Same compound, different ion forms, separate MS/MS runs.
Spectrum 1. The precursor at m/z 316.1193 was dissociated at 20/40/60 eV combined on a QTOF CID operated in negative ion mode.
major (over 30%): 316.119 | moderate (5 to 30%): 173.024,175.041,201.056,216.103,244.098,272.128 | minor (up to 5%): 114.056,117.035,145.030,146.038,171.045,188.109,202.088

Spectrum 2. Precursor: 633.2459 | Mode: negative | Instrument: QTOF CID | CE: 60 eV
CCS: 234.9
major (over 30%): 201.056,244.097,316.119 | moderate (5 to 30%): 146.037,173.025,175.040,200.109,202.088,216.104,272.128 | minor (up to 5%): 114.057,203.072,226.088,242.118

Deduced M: 317.1266 from 316.1193 as [M-H]-, 317.1266 from 633.2459 as [2M-H]-.
FORMULA	C17H19NO5
FRAGMENTS	from the [2M-H]- precursor, 316.119 C17H18NO5-; 272.128 C16H18NO3-; 244.097 C14H14NO3-; 216.104 C13H14NO2-; 201.056 C12H9O3-
SMILES	O=C(O)C1CCCN1C(=O)C1CC1c1ccc2c(c1)OCCO2
